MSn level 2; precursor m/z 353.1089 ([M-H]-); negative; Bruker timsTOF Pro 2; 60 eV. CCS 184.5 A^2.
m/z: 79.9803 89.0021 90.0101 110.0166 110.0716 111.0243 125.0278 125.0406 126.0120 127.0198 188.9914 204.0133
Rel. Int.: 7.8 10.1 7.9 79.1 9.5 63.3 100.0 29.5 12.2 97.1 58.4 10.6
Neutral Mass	354.1162
Formula	C15H19FN4O3S
Rdbe	8
Smiles	CCc1nc2n(n1)CC(NS(=O)(=O)c1ccc(F)c(OC)c1)CC2
